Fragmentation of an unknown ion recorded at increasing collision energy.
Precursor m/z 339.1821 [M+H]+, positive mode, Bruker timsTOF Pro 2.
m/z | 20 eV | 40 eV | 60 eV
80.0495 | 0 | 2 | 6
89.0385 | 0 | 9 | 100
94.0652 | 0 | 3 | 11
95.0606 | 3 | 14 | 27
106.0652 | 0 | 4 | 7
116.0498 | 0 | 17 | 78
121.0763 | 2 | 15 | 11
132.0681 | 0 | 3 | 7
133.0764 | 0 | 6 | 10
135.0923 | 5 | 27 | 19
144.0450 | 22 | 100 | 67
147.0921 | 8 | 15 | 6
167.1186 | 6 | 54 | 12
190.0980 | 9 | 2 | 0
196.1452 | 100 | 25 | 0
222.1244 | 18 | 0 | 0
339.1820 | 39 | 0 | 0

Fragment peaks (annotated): 222.1244 C11H16N3O2+, 196.1452 C10H18N3O+, 167.1186 C9H15N2O+, 147.0921 C9H11N2+, 144.0450 C9H6NO+, 135.0923 C8H11N2+, 133.0764 C8H9N2+, 121.0763 C7H9N2+. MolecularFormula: C19H22N4O2. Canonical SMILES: COCC1CN(C(=O)c2cc3ccccc3[nH]2)CC1c1cnn(C)c1.
